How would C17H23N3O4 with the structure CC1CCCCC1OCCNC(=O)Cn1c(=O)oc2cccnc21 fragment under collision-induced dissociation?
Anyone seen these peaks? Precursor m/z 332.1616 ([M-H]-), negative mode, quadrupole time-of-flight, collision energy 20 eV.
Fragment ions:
[149.036,100] C7H5N2O2-
[289.157,21]
[175.049,8]
[175.057,6]
Collision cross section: 177.1
